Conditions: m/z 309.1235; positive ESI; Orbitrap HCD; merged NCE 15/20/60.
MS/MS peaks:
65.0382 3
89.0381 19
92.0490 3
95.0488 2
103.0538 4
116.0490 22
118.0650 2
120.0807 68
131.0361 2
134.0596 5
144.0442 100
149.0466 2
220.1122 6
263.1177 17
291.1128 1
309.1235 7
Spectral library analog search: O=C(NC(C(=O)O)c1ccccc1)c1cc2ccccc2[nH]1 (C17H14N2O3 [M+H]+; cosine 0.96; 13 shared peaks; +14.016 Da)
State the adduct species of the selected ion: [M+H]+
Elemental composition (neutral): C18H16N2O3
Interpreted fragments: 144.0442 C9H6NO+, 120.0807 C8H10N+, 116.0490 C8H6N+
Putative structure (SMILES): O=C(NC(Cc1ccccc1)C(=O)O)c1cc2ccccc2[nH]1
